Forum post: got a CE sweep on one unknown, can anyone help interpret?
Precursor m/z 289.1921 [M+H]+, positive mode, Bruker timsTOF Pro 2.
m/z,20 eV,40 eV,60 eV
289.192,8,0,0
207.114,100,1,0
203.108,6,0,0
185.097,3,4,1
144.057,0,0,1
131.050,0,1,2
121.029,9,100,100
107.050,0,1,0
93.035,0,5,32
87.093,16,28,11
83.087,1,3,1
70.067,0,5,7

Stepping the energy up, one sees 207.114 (C11H15N2O2+) lose its lead to 121.029 (C7H5O2+).
Q: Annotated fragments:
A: 207.114 C11H15N2O2+; 121.029 C7H5O2+; 93.035 C6H5O+; 87.093 C4H11N2+
Q: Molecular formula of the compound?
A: C17H24N2O2
Q: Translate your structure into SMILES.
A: NC1CCN(C(=O)c2ccccc2OC2CCCCC2)C1
